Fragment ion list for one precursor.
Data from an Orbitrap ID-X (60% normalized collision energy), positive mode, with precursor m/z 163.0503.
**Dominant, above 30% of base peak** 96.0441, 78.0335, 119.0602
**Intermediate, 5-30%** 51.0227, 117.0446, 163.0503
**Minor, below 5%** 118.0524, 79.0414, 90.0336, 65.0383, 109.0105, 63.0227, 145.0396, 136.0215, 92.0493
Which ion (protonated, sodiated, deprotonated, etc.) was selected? [M+H]+
Exact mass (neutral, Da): 162.0429
The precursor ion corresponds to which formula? C8H7N2O2+
Which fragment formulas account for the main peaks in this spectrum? 119.0602 C7H7N2+; 118.0524 C7H6N2+; 117.0446 C7H5N2+
How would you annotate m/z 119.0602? C7H7N2+
So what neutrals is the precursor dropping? CO2 (carbon dioxide) to 119.0602; CH2O2 (formic acid (or H2O + CO)) to 117.0446
Based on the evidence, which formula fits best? C8H6N2O2
Rings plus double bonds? 7
Annotated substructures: carboxylic acid, pyridine, imidazole
Putative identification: Imidazo[1,2-a]pyridine-5-carboxylic acid
Candidate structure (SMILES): c1ccc2nccn2c1C(=O)O
